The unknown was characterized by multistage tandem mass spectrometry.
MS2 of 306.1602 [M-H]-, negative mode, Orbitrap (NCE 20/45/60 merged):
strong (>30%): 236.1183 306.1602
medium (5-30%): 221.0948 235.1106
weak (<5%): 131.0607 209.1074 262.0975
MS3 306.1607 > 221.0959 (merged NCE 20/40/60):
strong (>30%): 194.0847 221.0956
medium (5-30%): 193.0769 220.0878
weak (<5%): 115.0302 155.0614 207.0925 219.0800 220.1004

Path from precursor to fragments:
C19H20N3O- -(C5H9O)-> C14H11N3-
Elemental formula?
C19H21N3O
Record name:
N-[2-METHYL-5-(6-METHYL-1H-1,3-BENZODIAZOL-2-YL)PHENYL]BUTANAMIDE
In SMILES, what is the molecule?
CCCC(=O)Nc1cc(-c2nc3ccc(C)cc3[nH]2)ccc1C
